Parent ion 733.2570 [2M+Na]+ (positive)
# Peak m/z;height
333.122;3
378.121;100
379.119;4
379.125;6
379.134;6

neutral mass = 355.1332
formula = C19H18FN3O3
instrument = Bruker timsTOF Pro 2
collision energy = 20 eV
ccs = 272.8
